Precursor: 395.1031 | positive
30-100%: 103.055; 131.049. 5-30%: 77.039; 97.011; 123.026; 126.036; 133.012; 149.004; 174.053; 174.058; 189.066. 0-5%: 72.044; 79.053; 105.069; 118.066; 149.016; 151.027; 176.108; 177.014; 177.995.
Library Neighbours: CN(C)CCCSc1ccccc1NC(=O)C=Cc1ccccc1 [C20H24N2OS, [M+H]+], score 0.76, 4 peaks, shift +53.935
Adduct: [M+Na]+
Neutral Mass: 372.1144
Candidate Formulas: C19H20N2O4S (-1.3 ppm), C10H22FN6O4PS (-1.6 ppm), C19H23ClF2OS (+3.4 ppm), C12H20F3N4O4P (-9.5 ppm); 129 CHNOPSFCl formulas within 10 ppm
Formula: C19H20N2O4S
Groups: carboxylic acid, amide, lactam, benzene ring, thiophene
Smiles: c1(C(=O)O)ccc(CCNC(=O)C2CC(=O)N(C)C2c2cccs2)cc1
Instrument: Bruker timsTOF Pro 2
Collision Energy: 60 eV
Ccs: 189.7
